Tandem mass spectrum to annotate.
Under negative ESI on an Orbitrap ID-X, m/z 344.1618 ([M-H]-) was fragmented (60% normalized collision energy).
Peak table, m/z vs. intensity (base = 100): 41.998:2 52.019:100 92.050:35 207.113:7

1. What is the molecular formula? C18H23N3O4
2. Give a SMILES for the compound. CC1(C)CC(NC(=O)C2CC(C(=O)O)=NN2c2ccccc2)CCO1
